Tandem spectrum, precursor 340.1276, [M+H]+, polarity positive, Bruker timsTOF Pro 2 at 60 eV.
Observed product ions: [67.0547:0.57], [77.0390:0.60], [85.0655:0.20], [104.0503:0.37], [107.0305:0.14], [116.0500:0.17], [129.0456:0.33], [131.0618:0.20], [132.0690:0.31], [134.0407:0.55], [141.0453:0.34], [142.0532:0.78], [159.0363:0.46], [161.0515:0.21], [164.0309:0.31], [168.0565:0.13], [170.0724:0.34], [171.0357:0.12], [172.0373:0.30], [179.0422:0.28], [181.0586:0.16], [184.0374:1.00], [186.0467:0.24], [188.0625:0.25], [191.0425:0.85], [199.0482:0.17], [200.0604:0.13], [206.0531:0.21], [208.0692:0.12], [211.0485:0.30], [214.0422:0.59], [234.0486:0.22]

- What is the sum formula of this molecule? C16H16F3N3O2
- Connectivity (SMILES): O=C(Nc1cnn(-c2ccccc2)c1C(F)(F)F)C1CCCOC1
- Name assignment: N-[1-phenyl-5-(trifluoromethyl)-1H-pyrazol-4-yl]oxane-3-carboxamide
